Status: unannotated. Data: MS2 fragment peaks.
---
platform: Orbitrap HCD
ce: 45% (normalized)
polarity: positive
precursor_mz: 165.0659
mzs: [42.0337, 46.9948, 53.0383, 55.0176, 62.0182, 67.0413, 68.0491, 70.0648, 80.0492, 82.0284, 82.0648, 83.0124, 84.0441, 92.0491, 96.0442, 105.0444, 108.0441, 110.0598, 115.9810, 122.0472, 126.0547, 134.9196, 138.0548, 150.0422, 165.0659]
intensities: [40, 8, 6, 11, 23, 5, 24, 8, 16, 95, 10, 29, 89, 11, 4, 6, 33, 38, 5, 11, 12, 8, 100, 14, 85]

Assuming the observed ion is [M+H]+, M is 165.0659 - 1.0073 = 164.0586 Da.
Note: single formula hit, C8H8N2O2, err +0.3 ppm, RDBE 6 (window 5 ppm).
Observed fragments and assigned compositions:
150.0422 C7H6N2O2+, loss of a methyl radical (CH3)
138.0548 C7H8NO2+, loss of hydrogen cyanide (CHN)
110.0598 C6H8NO+, loss of C2HNO
108.0441 C6H6NO+, loss of C2H3NO
80.0492 C5H6N+, loss of C3H3NO2
Fragmentation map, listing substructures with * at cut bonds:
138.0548 *c1c(OC)ccn(C)c1=O
110.0598 *c1ccn(C)c(=O)c1*
108.0441 *c1ccn(C)c(=O)c1*
Class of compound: Organoheterocyclic compounds > Pyridines and derivatives
It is Ricinine, C8H8N2O2; SMILES string C(#N)c1c(OC)ccn(C)c1=O.
